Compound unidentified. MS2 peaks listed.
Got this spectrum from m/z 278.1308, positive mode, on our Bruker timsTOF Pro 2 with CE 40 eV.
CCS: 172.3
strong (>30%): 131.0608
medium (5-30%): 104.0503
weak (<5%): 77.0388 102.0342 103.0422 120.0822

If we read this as [M+H]+, the neutral should be 278.1308 - 1.0073 = 277.1235 Da.
My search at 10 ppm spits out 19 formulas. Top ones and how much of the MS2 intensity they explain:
C16H20ClNO +0.7 ppm, 100%
C15H20NO2P +1.3 ppm, 100%
C14H16FN3O2 +3.1 ppm, 100%
C17H15N3O +7.3 ppm, 100%
In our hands C14H16FN3O2 and C17H15N3O covered the product ions equally; we went with C14H16FN3O2 (+3.1 ppm, RDBE 8).
Fragments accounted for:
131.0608 C8H7N2+, loss of C6H10FNO2
104.0503 C4H7FNO+, loss of C10H10N2O
103.0422 C7H5N+, loss of C7H12FN2O2
102.0342 C7H4N+, loss of C7H13FN2O2
Likely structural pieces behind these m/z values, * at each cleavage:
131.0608 *CNc1ccc(C#N)cc1
103.0422 *c1ccc(C#N)cc1
102.0342 *c1ccc(C#N)cc1
Output: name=4-({2-[3-(2-fluoroethoxy)azetidin-1-yl]-2-oxoethyl}amino)benzonitrile; formula=C14H16FN3O2; smiles=N#Cc1ccc(NCC(=O)N2CC(OCCF)C2)cc1
